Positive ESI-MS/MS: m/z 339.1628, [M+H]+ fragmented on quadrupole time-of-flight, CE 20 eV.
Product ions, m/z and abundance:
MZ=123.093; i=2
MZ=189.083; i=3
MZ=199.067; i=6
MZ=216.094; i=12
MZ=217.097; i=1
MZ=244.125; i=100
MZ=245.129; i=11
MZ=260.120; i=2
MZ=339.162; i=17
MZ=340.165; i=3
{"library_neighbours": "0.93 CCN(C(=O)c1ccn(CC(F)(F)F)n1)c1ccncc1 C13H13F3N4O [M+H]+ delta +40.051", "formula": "C19H19FN4O", "smiles": "CCN(C(=O)C1CCN(c2ccc(C#N)cc2F)C1)c1ccncc1", "name": "1-(4-cyano-2-fluorophenyl)-N-ethyl-N-(pyridin-4-yl)pyrrolidine-3-carboxamide"}
